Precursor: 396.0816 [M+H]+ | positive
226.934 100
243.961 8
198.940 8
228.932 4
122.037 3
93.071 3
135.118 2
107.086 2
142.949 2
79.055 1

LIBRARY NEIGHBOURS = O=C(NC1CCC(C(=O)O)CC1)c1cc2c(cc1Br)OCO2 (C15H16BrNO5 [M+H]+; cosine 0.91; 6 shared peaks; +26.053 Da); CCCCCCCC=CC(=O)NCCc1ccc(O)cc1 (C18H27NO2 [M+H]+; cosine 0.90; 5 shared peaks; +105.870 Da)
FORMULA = C18H22BrNO4
PRECURSOR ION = C18H23BrNO4+
SMILES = O=C(NCC1(C2CCCCO2)CCC1)c1cc2c(cc1Br)OCO2
INSTRUMENT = Bruker timsTOF Pro 2
COLLISION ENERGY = 40 eV
CCS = 179.4
